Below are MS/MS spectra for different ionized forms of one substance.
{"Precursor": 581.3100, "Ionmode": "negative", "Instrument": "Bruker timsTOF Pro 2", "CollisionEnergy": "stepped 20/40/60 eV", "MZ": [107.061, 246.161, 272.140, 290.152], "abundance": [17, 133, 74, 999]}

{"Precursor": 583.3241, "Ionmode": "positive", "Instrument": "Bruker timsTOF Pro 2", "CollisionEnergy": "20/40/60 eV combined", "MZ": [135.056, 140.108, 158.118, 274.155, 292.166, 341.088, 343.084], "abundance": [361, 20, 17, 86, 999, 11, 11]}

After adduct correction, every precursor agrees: 291.1586 from 581.3100 as [2M-H]-; 291.1584 from 583.3241 as [2M+H]+.
Top-ranked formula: C15H21N3O3. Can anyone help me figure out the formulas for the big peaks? from the [2M-H]- precursor, 290.152 C15H20N3O3-; 272.140 C15H18N3O2-; 246.161 C14H20N3O-. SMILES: O=C(O)CCC1CCCN(C(=O)c2cc(C3CC3)[nH]n2)C1.
